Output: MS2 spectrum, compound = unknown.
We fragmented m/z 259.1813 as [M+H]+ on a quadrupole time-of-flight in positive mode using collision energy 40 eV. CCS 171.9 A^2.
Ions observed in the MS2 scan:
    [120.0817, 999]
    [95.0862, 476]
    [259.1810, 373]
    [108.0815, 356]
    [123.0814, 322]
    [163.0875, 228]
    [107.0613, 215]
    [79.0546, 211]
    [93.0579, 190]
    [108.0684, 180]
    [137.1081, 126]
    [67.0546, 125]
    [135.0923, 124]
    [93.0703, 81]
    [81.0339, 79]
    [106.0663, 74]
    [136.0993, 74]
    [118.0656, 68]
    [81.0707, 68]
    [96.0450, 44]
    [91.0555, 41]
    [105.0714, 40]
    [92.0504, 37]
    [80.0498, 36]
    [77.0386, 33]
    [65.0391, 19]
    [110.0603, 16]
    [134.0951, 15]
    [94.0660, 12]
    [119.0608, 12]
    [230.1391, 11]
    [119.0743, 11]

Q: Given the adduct [M+H]+, what is the neutral mass? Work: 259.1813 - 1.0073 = 258.1740 Da.
Note: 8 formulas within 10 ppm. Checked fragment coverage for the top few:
C16H22N2O +3.1 ppm, 97%
C6H20F2N8O +4.7 ppm, 61%
C9H19FN8 +9.1 ppm, 81%
m/z 123.0814 fits C16H22N2O (as C8H11O+) and rules out C9H19FN8.
We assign C16H22N2O, which fits the MS/MS peaks best (+3.1 ppm; RDBE = 7).
Peak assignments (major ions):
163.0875 C9H11N2O+, loss of C7H12
123.0814 C8H11O+, loss of C8H12N2
120.0817 C8H10N+, loss of C8H13NO
108.0815 C7H10N+, loss of C9H13NO
108.0684 C6H8N2+, loss of C10H15O
107.0613 C6H7N2+, loss of C10H16O
95.0862 C7H11+, loss of C9H12N2O
93.0579 C6H7N+, loss of C10H16NO
79.0546 C6H7+, loss of C10H16N2O
Here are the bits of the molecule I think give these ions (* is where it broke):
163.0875 *C(=O)NCc1ccncc1CC
123.0814 *C(=O)C1C2CCCCC21
120.0817 *Cc1ccncc1CC
108.0815 *c1ccncc1CC
Taken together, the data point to C1(C(=O)NCc2ccncc2CC)C2CCCCC21 (C16H22N2O).
